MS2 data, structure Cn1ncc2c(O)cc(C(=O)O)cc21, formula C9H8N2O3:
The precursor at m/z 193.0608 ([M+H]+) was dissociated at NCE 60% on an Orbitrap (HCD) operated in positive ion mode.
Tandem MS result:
65.038 537
80.049 377
92.049 499
94.065 235
95.049 315
96.044 271
104.049 202
106.052 266 C6H6N2+
119.060 548 C7H7N2+
132.032 200 C7H4N2O+
134.047 999 C7H6N2O+
147.055 338 C8H7N2O+
148.063 258 C8H8N2O+
161.035 328 C8H5N2O2+
165.066 356 C8H9N2O2+
178.038 229 C8H6N2O3+
